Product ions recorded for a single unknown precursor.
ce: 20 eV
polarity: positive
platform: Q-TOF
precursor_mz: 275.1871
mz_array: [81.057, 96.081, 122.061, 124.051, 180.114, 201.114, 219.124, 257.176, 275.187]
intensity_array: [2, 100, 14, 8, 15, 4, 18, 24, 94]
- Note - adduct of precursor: [M+H]+
- Molecular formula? C15H22N4O
- Molecular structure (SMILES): CCC(C)n1nc(NC(=O)c2ccc(C)n2C)cc1C
- Identity: N-[1-(butan-2-yl)-5-methyl-1H-pyrazol-3-yl]-1,5-dimethyl-1H-pyrrole-2-carboxamide
